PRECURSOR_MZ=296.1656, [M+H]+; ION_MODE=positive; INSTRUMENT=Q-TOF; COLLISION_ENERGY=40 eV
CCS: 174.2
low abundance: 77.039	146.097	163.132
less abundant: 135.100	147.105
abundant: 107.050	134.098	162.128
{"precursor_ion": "C19H22NO2+", "fragments": "162.128 C11H16N+, 147.105 C10H13N+, 134.098 C9H12N+, 107.050 C7H7O+", "diagnostic_ions": "107.050 = hydroxybenzyl, 77.039 = phenyl", "formula": "C19H21NO2", "smiles": "Cc1cc(C)c2c(c1)N(C(=O)Cc1ccc(O)cc1)CCC2"}
